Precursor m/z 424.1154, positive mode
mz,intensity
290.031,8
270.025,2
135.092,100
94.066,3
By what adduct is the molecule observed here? [M+H]+. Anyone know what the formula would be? C19H17ClF3N5O. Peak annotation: 290.031 C11H8ClF3N3O+. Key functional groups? benzene ring, pyrazole, trifluoromethyl, aryl chloride. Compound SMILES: Cn1ncc2c1CCCC2Nc1cnn(-c2cccc(C(F)(F)F)c2)c(=O)c1Cl. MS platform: Bruker timsTOF Pro 2. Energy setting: 20/40/60 eV combined. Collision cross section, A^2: 201.8.
